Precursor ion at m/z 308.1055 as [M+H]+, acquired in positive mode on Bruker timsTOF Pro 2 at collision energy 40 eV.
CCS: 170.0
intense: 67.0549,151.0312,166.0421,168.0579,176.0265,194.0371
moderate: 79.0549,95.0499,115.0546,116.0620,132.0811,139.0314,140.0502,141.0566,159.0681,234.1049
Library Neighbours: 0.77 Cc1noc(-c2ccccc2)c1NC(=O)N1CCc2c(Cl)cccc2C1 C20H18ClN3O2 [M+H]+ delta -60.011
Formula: C16H18ClNO3
Precursor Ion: C16H19ClNO3+
Smiles: O=C(O)C1(C(=O)N2CCc3ccc(Cl)cc3C2)CCCC1
Name: 1-(7-chloro-1,2,3,4-tetrahydroisoquinoline-2-carbonyl)cyclopentane-1-carboxylic acid
